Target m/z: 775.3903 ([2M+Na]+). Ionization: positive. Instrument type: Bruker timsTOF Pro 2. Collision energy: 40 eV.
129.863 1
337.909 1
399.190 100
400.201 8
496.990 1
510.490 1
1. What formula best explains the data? C21H24N6O
2. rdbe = 13
